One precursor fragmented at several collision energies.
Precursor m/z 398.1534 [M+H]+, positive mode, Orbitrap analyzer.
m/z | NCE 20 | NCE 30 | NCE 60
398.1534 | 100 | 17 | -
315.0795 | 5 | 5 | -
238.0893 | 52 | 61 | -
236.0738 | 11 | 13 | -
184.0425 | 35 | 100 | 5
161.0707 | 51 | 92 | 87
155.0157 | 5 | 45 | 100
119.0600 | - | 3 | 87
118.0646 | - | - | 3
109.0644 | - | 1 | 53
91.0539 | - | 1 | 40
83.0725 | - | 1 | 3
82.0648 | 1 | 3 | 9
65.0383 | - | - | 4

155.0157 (C7H7O2S+) becomes the base peak at high energy, while 398.1534 (C21H24N3O3S+) holds that role at low energy.
- Determine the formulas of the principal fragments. 238.0893 C12H16NO2S+; 236.0738 C12H14NO2S+; 184.0425 C8H10NO2S+; 161.0707 C9H9N2O+; 155.0157 C7H7O2S+; 119.0600 C7H7N2+; 91.0539 C7H7+
- Formula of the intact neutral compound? C21H23N3O3S
- Structure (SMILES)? Cc1ccc(S(=O)(=O)N2CCC(n3cnc4ccc(C)cc4c3=O)CC2)cc1
- Name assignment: 6-METHYL-3-[1-(4-METHYLBENZENESULFONYL)PIPERIDIN-4-YL]-3,4-DIHYDROQUINAZOLIN-4-ONE
